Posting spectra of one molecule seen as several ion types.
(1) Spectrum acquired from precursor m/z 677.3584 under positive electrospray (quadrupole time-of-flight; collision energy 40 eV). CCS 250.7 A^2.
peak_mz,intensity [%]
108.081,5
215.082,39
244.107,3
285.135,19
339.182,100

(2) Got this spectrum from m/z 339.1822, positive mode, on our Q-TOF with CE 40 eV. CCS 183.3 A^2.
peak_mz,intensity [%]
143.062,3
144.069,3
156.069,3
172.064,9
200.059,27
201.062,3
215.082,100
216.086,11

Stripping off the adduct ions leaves 338.1756 from 677.3584 as [2M+H]+; 338.1749 from 339.1822 as [M+H]+.
Formula	C19H22N4O2
Fragments	from the [2M+H]+ precursor, 339.182 C19H23N4O2+; 285.135 C15H17N4O2+; 244.107 C13H14N3O2+; 215.082 C12H11N2O2+; 108.081 C7H10N+
Smiles	COc1ccc(C)cc1-n1ccc(C(=O)N(CCC#N)CC2CC2)n1
